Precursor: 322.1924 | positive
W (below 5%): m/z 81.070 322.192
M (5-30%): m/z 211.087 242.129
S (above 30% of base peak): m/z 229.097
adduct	[M+H-H2O]+
neutral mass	339.1947
candidate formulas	C14H31Cl2N5 (+0.1 ppm), C15H28F3N3S (+0.2 ppm), C11H27FN7O2P (+2.7 ppm), C20H25N3O2 (+3.0 ppm), C10H23F2N9O2 (+4.2 ppm); 15 CHNOPSFCl formulas within 5 ppm
formula	C20H25N3O2
precursor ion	C20H24N3O+
groups	amide; alcohol; benzene ring; pyrazole
smiles	CN(CC1(O)CCCC1)C(=O)c1nn(-c2ccccc2)c2c1CCC2
instrument	Orbitrap ID-X
collision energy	NCE 30%
